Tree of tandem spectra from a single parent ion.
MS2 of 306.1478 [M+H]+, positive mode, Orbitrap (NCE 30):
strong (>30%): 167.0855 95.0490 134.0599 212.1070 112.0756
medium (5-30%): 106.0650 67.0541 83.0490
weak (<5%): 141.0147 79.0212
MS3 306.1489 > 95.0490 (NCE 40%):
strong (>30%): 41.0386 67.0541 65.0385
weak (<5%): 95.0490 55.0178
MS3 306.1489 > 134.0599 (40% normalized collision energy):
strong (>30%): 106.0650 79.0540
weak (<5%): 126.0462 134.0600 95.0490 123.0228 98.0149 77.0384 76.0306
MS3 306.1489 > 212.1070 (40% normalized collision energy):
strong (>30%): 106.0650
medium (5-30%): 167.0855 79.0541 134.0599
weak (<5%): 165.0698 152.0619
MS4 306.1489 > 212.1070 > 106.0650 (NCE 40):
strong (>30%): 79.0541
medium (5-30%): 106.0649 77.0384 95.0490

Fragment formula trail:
C20H20NO2+ -(C14H13NO)-> C6H7O+
C20H20NO2+ -(C12H12O)-> C8H8NO+
C20H20NO2+ -(C6H6O)-> C14H14NO+ -(C7H6O)-> C7H8N+
formula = C20H19NO2
smiles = c1ccccc1C(C(=O)NCCc1ccoc1)c1ccccc1
